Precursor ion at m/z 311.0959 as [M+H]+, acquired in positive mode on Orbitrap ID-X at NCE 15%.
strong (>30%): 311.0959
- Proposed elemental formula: C16H14N4OS
- Formula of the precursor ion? C16H15N4OS+
